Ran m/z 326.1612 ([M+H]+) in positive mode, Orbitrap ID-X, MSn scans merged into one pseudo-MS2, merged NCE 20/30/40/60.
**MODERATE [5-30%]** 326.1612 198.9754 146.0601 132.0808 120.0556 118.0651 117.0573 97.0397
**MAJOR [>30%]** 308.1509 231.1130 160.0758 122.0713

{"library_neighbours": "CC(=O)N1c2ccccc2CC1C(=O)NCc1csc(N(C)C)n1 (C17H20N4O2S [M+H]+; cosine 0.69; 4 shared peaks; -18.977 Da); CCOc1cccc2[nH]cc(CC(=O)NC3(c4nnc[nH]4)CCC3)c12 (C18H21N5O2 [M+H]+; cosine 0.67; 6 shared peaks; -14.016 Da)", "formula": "C17H19N5O2", "smiles": "c1(NCCNC(=O)COc2cccc3c2ccn3C)ncccn1"}
